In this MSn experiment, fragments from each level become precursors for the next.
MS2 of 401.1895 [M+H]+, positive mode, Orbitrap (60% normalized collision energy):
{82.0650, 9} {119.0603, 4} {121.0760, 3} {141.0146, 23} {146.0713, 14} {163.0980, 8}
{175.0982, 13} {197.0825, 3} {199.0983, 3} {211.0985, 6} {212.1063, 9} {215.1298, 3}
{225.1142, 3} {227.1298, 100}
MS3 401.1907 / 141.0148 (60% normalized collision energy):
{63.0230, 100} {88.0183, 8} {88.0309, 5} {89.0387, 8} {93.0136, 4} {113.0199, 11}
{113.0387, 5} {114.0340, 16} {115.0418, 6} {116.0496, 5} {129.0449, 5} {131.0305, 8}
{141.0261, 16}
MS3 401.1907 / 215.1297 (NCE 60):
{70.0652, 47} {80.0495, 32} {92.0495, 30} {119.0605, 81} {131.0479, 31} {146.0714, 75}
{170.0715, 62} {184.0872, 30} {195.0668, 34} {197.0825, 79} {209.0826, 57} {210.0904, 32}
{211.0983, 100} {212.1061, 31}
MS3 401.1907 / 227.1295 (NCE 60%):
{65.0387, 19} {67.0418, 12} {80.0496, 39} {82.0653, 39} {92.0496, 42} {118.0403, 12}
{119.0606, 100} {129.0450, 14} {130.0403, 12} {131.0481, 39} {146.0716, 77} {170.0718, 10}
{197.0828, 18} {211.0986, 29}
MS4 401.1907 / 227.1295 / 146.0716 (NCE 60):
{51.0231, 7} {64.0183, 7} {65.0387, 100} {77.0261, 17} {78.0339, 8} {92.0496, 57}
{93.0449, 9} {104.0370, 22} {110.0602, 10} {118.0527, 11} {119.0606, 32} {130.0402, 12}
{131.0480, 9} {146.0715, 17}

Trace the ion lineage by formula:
C20H23F2N6O+, minus C13H20N6 gives C7H3F2O+
C20H23F2N6O+, minus C8H8F2N2O gives C12H15N4+
C20H23F2N6O+, minus C7H8F2N2O gives C13H15N4+, minus C5H7N gives C8H8N3+
FORMULA	C20H22F2N6O
CLASS	Benzene and substituted derivatives / Benzoic acids and derivatives
SMILES	O=C(NCC1(N)CCN(c2ncnc3[nH]cc(CC)c23)C1)c1ccc(F)cc1F
